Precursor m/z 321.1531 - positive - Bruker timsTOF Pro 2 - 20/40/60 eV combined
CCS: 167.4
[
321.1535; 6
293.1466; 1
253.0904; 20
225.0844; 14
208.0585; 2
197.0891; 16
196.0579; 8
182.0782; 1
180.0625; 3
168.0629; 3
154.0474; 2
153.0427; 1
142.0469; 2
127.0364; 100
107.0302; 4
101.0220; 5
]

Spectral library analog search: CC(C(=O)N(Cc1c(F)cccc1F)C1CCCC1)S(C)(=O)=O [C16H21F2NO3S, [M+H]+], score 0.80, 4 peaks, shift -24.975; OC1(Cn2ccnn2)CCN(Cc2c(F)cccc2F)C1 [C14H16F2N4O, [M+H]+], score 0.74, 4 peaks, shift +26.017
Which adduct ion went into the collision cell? [M+H]+
MONOISOTOPIC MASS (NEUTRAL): 320.1449
Candidate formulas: C16H18F2N4O (+3.0 ppm), C12H24ClF3N2O2 (-6.3 ppm), C13H24F4O2S (+7.8 ppm); 35 CHNOPSFCl formulas within 10 ppm
Q: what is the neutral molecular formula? C16H18F2N4O
Peak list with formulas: 253.0904 C11H11F2N4O+, 196.0579 C10H8F2NO+, 127.0364 C7H5F2+
Key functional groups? amide, benzene ring, aryl fluoride
Can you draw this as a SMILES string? Cc1n[nH]nc1C(=O)N(Cc1cc(F)ccc1F)C1CCCC1
